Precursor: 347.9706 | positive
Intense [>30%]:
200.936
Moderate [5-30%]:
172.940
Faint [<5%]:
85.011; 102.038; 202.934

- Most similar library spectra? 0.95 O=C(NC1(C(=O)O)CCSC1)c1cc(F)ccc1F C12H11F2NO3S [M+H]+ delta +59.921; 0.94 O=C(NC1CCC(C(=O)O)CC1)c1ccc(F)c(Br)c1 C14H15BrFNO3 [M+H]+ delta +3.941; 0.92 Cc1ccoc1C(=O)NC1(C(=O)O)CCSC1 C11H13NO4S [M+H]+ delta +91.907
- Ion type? [M+H]+
- Neutral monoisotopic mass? 346.9627
- MolecularFormula: C12H11BrFNO3S
- Ring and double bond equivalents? 7
- Candidate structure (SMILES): O=C(NC1(C(=O)O)CCSC1)c1ccc(Br)c(F)c1
- Which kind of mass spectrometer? Bruker timsTOF Pro 2
- Energy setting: 40 eV
- Collision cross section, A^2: 164.2
